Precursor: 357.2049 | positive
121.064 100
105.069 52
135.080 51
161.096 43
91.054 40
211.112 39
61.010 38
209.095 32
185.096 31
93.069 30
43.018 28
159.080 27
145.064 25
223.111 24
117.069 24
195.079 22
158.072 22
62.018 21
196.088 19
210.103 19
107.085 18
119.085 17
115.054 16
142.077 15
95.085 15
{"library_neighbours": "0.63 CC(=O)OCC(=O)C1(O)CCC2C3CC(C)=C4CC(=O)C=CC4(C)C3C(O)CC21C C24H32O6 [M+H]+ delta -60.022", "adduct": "[M+H-H2O]+", "neutral_mass": "374.2093", "formula": "C22H30O5", "fragments": "161.096 C11H13O+, 135.080 C9H11O+, 121.064 C8H9O+, 105.069 C8H9+, 91.054 C7H7+", "class": "Steroids and steroid derivatives / Hydroxysteroids", "name": "methylprednisolone", "smiles": "CC1CC2C(C(O)CC3(C)C2CCC3(O)C(=O)CO)C2(C)C=CC(=O)C=C12", "instrument": "Orbitrap ID-X", "collision_energy": "NCE 60%"}
